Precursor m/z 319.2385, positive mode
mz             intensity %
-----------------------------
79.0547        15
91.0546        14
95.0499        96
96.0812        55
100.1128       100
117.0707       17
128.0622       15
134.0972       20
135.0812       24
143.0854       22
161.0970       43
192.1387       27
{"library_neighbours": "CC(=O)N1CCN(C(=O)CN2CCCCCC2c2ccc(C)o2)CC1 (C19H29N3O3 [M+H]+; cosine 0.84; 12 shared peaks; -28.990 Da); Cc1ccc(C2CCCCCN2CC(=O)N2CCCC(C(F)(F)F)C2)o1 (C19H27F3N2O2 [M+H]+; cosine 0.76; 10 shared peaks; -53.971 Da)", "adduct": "[M+H]+", "formula": "C19H30N2O2", "fragments": "192.1387 C12H18NO+; 161.0970 C11H13O+; 143.0854 C11H11+; 135.0812 C9H11O+; 134.0972 C9H12N+; 100.1128 C6H14N+; 96.0812 C6H10N+; 95.0499 C6H7O+", "groups": "amide, tertiary amine, piperidine, furan", "name": "2-[2-(5-methylfuran-2-yl)azepan-1-yl]-1-(3-methylpiperidin-1-yl)ethan-1-one", "smiles": "Cc1ccc(C2CCCCCN2CC(=O)N2CCCC(C)C2)o1", "instrument": "Bruker timsTOF Pro 2", "collision_energy": "40 eV", "ccs": "179.4"}
